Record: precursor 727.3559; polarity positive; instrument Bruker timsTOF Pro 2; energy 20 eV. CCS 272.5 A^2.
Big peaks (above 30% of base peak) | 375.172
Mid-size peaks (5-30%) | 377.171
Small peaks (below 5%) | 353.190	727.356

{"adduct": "[2M+Na]+", "formula": "C18H28N2O3S", "rdbe": "6"}
